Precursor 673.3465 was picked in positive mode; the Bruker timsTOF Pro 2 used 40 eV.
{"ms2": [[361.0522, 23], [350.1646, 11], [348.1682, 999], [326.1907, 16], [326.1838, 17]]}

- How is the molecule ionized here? [2M+Na]+
- Exact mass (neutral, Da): 325.1790
- Formula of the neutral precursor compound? C19H23N3O2
- Assign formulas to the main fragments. 348.1682 C19H23N3NaO2+
